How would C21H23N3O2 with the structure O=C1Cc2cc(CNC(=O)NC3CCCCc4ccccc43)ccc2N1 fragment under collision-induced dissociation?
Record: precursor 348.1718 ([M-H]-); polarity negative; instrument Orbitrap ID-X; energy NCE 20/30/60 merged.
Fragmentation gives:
mass:348.171 | I:100,
mass:203.118 | I:34,
mass:161.071 | I:21,
mass:144.045 | I:66,
mass:132.045 | I:3,
mass:41.998 | I:25
